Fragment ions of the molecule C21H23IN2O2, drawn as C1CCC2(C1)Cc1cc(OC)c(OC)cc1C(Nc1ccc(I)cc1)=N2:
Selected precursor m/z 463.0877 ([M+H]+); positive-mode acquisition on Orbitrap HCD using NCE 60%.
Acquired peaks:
high (>30%): 176.0704	196.0881	378.9947
mid (5-30%): 189.0909	212.0833	216.1019	217.1222	218.9539	219.9612	244.1332	244.9569	335.1755	349.9915	394.0180	447.0564	463.0888
